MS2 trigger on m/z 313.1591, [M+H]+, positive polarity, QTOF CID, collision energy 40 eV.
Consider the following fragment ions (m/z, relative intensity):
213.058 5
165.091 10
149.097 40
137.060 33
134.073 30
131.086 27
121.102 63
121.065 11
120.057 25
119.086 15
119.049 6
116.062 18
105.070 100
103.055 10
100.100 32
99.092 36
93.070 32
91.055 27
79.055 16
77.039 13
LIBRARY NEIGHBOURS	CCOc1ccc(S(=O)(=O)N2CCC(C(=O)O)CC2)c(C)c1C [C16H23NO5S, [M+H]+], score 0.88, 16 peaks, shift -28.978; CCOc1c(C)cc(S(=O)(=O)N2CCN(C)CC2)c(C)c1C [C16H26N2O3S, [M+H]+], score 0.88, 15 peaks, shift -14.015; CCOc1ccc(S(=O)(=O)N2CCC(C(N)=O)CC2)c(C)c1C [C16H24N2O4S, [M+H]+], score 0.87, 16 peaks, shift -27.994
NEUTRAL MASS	312.1508
CANDIDATE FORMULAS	C15H24N2O3S (+3.4 ppm), C16H17FN6 (+6.2 ppm), C8H21FN8O2S (+8.3 ppm); 35 CHNOPSFCl formulas within 10 ppm
FORMULA	C15H24N2O3S
PRECURSOR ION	C15H25N2O3S+
FRAGMENTS	149.097 C10H13O+; 121.102 C9H13+; 105.070 C8H9+; 100.100 C5H12N2+; 99.092 C5H11N2+
SMILES	c1(S(=O)(=O)N2CCN(C)CC2)ccc(OCC)c(C)c1C
